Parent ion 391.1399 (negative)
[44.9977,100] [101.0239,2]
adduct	[M+HCOO]-
candidate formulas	C10H24FN4O6P (-0.2 ppm), C19H22O6 (+0.2 ppm), C14H25F3O4S (-2.5 ppm), C14H22F4O5 (+3.9 ppm), C20H23FO2S (+4.1 ppm); 37 CHNOPSFCl formulas within 5 ppm
formula	C19H22O6
precursor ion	C20H23O8-
groups	ester; lactone; alcohol
name	Cynaropicrin
smiles	C12C(=C)C(O)CC1C(=C)CC(OC(=O)C(=C)CO)C1C(=C)C(=O)OC12
main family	Asteraceae
instrument	Orbitrap ID-X
collision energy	60% (normalized)
